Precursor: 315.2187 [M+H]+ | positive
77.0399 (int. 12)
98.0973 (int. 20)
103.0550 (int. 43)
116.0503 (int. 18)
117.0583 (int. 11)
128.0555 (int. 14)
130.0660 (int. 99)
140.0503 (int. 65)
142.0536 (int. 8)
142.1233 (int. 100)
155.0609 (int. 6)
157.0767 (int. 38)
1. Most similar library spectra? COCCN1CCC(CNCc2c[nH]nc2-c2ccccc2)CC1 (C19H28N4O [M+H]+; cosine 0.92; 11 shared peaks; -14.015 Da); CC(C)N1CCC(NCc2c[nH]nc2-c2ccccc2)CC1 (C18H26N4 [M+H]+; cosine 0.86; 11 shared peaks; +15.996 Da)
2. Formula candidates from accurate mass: C10H28ClFN8 (+1.5 ppm), C18H26N4O (+2.4 ppm), C18H34S2 (+3.9 ppm), C12H28F2N4O3 (-4.8 ppm), C15H30N4OS (-8.3 ppm); 13 CHNOPSFCl formulas within 10 ppm
3. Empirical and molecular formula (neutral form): C18H26N4O
4. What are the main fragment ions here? 157.0767 C10H9N2+, 155.0609 C10H7N2+, 142.1233 C8H16NO+, 142.0536 C9H6N2+, 140.0503 C10H6N+, 98.0973 C6H12N+, 77.0399 C6H5+
5. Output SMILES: OCCN1CCC(CNCc2c[nH]nc2-c2ccccc2)CC1
6. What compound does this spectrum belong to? 2-[4-({[(3-phenyl-1H-pyrazol-4-yl)methyl]amino}methyl)piperidin-1-yl]ethan-1-ol
7. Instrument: Bruker timsTOF Pro 2
8. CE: 60 eV
9. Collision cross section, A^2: 171.2
